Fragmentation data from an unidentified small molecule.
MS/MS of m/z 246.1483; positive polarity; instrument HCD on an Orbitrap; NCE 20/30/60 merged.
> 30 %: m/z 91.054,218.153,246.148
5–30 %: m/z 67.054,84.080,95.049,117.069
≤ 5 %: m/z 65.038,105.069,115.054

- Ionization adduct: [M+H-H2O]+
- What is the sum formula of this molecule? C15H21NO3
- Structure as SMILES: O=C(O)C1(NC(CO)Cc2ccccc2)CCCC1
